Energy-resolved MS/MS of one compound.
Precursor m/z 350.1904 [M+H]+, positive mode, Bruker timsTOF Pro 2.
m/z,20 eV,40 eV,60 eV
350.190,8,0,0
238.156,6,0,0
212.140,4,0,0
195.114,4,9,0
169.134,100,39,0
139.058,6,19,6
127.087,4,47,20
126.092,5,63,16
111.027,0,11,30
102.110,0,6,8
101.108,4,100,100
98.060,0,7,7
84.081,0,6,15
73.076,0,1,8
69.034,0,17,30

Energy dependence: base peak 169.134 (C9H17N2O+) at low CE -> 101.108 (C5H13N2+) at high CE.
1. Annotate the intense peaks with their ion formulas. 169.134 C9H17N2O+; 139.058 C8H11S+; 127.087 C6H11N2O+; 126.092 C7H12NO+; 111.027 C6H7S+; 101.108 C5H13N2+; 84.081 C5H10N+; 69.034 C4H5O+
2. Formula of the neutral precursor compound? C18H27N3O2S
3. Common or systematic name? 4-cyclopropanecarbonyl-N-[1-(5-methylthiophen-2-yl)propan-2-yl]-1,4-diazepane-1-carboxamide
4. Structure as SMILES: Cc1ccc(CC(C)NC(=O)N2CCCN(C(=O)C3CC3)CC2)s1
